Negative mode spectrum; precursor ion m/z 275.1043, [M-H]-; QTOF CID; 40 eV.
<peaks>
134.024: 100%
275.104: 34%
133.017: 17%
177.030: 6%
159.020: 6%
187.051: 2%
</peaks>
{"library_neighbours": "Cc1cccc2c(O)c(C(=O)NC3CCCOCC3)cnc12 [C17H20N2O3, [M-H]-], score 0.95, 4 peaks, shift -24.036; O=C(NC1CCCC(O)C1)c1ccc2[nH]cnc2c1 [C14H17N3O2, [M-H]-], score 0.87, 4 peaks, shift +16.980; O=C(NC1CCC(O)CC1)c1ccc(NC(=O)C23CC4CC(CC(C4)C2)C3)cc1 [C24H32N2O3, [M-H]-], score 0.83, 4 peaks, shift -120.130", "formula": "C14H16N2O4", "fragments": "177.030 C8H5N2O3-, 159.020 C8H3N2O2-, 134.024 C7H4NO2-, 133.017 C7H3NO2-", "groups": "amide, benzene ring", "name": "N-(2,2-dimethyloxolan-3-yl)-2-oxo-2,3-dihydro-1,3-benzoxazole-5-carboxamide", "smiles": "CC1(C)OCCC1NC(=O)c1ccc2oc(=O)[nH]c2c1"}
